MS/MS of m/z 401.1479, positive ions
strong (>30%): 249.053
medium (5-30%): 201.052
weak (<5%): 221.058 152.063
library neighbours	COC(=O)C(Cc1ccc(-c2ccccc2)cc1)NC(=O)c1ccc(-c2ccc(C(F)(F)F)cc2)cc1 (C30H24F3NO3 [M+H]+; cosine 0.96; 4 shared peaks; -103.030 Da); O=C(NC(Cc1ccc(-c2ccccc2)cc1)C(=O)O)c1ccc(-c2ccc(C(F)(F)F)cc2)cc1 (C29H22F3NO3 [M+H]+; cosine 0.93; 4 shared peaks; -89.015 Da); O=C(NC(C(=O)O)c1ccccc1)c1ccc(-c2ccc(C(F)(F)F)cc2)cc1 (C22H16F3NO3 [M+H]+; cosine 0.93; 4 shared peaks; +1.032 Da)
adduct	[M+H]+
candidate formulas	C22H19F3N2O2 (+1.9 ppm), C10H22F2N10OS2 (+4.7 ppm), C10H25F4N6O2PS (-6.8 ppm), C13H21FN10S2 (+7.5 ppm), C13H23ClF2N6O4 (-7.8 ppm); 154 CHNOPSFCl formulas within 10 ppm
formula	C22H19F3N2O2
groups	amide; benzene ring; trifluoromethyl
smiles	O=C(NCc1noc2c1CCCC2)c1ccccc1-c1ccc(C(F)(F)F)cc1
instrument	Bruker timsTOF Pro 2
collision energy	40 eV
ccs	186.9
